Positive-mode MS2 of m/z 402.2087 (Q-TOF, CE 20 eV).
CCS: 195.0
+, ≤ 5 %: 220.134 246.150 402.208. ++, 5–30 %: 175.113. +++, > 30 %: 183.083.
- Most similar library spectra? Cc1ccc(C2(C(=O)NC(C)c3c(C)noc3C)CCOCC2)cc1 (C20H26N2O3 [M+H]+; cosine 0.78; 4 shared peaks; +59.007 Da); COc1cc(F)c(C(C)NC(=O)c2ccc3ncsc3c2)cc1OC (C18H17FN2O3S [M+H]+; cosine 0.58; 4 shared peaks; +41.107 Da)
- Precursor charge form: [M+H]+
- Monoisotopic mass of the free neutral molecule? 401.2002
- Which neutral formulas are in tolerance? C23H28FNO4 (+3.0 ppm), C20H33Cl2N3O (+3.4 ppm), C16H37ClN3O2PS (-4.6 ppm), C20H28N5O2P (+8.4 ppm); 74 CHNOPSFCl formulas within 10 ppm
- Deduce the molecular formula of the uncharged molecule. C23H28FNO4
- Formula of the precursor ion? C23H29FNO4+
- Peak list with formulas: 183.083 C10H12FO2+
- What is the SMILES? COc1cc(F)c(C(C)NC(=O)C2(c3ccc(C)cc3)CCOCC2)cc1OC
